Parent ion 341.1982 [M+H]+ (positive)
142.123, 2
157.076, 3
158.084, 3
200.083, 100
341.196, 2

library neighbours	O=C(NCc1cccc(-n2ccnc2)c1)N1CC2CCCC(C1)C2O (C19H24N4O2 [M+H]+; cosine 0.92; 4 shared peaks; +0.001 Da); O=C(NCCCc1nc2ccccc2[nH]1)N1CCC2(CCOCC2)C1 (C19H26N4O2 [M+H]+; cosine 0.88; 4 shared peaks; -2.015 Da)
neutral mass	340.1899
formula	C19H24N4O2
fragments	200.083 C11H10N3O+
smiles	O=C(NCc1cccc(-n2ccnc2)c1)N1CCOC2(CCCC2)C1
instrument	Bruker timsTOF Pro 2
collision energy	40 eV
ccs	191.0
